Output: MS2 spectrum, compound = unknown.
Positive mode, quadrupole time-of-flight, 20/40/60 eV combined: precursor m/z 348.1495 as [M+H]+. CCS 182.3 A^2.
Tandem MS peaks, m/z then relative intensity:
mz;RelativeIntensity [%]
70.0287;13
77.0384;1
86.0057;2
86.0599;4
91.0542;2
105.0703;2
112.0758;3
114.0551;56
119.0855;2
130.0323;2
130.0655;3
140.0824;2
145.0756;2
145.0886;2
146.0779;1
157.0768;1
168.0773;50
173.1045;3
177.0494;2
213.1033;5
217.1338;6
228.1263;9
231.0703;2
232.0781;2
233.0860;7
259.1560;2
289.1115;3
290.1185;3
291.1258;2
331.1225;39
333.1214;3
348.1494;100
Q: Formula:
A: C16H21N5O2S
Q: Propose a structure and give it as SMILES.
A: CCc1cccc(-n2c(SCC(N)=O)nnc2N2CCOCC2)c1
